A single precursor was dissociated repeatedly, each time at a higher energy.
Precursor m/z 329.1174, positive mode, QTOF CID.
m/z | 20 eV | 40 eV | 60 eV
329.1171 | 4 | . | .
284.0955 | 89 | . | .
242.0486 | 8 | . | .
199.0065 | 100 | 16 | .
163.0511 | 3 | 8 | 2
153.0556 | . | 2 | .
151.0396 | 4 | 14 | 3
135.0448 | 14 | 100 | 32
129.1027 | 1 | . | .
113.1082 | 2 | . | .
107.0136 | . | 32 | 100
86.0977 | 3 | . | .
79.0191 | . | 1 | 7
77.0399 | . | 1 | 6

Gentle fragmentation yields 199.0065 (C8H7O4S+) as the main ion, while stronger fragmentation makes 107.0136 (C6H3O2+) the main ion.
adduct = [M+H]+
fragments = 284.0955 C13H18NO4S+, 199.0065 C8H7O4S+, 135.0448 C8H7O2+, 107.0136 C6H3O2+
formula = C14H20N2O5S
smiles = CCCCN(CC(N)=O)S(=O)(=O)c1ccc2c(c1)OCCO2
